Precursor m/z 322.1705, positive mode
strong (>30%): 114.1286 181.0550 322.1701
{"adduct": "[M+H]+", "neutral_mass": "321.1623", "formula": "C15H23N5OS", "fragments": "181.0550 C7H9N4S+, 114.1286 C7H16N+", "smiles": "CNC(CC(C)(C)C)C(=O)Nc1nc(-c2cnn(C)c2)cs1", "instrument": "Bruker timsTOF Pro 2", "collision_energy": "20 eV", "ccs": "185.5"}
